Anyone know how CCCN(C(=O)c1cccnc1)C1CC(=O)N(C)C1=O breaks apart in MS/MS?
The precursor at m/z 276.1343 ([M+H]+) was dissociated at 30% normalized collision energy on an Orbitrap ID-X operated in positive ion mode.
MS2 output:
strong (>30%): 106.0287 [C6H4NO+]
medium (5-30%): 165.1024 [C9H13N2O+] 112.0392 [C5H6NO2+] 78.0338 [C5H4N+] 108.0443 [C6H6NO+] 125.1073 [C7H13N2+]
weak (<5%): 276.1349 [C14H18N3O3+] 56.0494 [C3H6N+]
